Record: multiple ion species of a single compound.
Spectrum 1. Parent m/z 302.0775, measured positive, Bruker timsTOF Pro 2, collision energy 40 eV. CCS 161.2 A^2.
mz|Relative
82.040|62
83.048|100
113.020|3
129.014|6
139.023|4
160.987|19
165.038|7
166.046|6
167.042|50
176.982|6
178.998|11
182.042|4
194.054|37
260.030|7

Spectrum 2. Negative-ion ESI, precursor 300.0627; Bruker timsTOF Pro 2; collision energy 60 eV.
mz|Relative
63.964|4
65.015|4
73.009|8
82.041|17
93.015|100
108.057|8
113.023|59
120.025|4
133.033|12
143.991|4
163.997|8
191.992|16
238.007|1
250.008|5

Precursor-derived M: 301.0702 from 302.0775 as [M+H]+; 301.0700 from 300.0627 as [M-H]-.
Q: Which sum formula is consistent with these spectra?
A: C12H13F2N3O2S
Q: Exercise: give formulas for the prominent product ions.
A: from the [M+H]+ precursor, 260.030 C9H8F2N3O2S+, 178.998 C6H5F2O2S+, 176.982 C6H3F2O2S+, 160.987 C6H3F2OS+, 82.040 C3H4N3+
Q: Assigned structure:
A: CC(C)n1nccc1NS(=O)(=O)c1ccc(F)cc1F
